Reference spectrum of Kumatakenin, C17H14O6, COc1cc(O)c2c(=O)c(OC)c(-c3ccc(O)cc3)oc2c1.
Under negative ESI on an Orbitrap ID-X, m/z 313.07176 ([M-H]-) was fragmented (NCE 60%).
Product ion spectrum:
- m/z: 151.00374 abundance: 2 label: C7H3O4-
- m/z: 183.04534 abundance: 7
- m/z: 211.04038 abundance: 6
- m/z: 227.03539 abundance: 5
- m/z: 255.03036 abundance: 100 label: C14H7O5-
- m/z: 283.02550 abundance: 100 label: C15H7O6-
